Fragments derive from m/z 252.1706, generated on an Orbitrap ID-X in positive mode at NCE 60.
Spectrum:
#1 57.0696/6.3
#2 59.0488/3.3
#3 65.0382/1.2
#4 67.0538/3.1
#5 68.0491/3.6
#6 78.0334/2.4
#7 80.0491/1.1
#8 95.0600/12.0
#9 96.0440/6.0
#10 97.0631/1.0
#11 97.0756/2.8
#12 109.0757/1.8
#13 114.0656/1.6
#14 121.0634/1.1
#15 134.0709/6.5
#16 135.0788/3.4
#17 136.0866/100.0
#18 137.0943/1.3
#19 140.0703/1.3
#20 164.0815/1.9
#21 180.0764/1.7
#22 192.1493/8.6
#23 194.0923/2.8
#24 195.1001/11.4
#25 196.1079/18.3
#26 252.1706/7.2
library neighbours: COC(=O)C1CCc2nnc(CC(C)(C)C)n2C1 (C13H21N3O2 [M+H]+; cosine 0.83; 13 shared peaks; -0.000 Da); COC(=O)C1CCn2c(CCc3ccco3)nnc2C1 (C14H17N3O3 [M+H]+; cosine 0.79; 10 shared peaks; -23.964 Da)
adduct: [M+H]+
candidate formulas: C13H21N3O2 (-0.2 ppm), C8H22ClN7 (+3.2 ppm), C10H22FN3O3 (-4.8 ppm)
formula: C13H21N3O2
groups: ester, methoxy
smiles: c1(CC(C)(C)C)nnc2n1CCC(C(=O)OC)C2
